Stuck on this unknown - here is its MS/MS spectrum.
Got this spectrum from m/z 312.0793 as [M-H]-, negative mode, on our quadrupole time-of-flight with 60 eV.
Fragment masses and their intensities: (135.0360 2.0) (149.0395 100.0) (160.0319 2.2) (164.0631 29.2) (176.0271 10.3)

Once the [M-H]- adduct is accounted for, M = 312.0793 + 1.0073 = 313.0866 Da.
54 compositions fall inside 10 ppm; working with C16H12FN3O3 (+1.0 ppm; RDBE 12).
Fragment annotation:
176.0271 C8H3FN3O-, loss of C8H8O2
164.0631 C8H7FN3-, loss of C8H4O3
Putative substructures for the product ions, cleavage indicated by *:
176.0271 *C(=O)Nc1nc2cc(F)ccc2n1*
164.0631 *Nc1nc2cc(F)ccc2n1C
Identified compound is 3-[(5-fluoro-1-methyl-1H-1,3-benzodiazol-2-yl)carbamoyl]benzoic acid; C16H12FN3O3; O=C(Nc1nc2cc(F)ccc2n1C)c1cccc(C(=O)O)c1
